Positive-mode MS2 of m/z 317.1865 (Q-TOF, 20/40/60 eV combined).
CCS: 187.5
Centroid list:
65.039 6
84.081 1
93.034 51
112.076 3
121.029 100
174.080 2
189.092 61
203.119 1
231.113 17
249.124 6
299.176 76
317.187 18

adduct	[M+H]+
neutral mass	316.1787
precursor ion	C18H25N2O3+
fragments	299.176 C18H23N2O2+; 249.124 C13H17N2O3+; 231.113 C13H15N2O2+; 189.092 C12H13O2+; 121.029 C7H5O2+; 112.076 C6H10NO+; 93.034 C6H5O+; 65.039 C5H5+
neutral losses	H2O (water) to 299.176
formula	C18H24N2O3
rdbe	8
groups	amide, lactam, benzene ring
smiles	C1CCC(Oc2cccc(C(=O)NCC3CCCC(=O)N3)c2)C1
name	3-(cyclopentyloxy)-N-{[(2R)-6-oxopiperidin-2-yl]methyl}benzamide
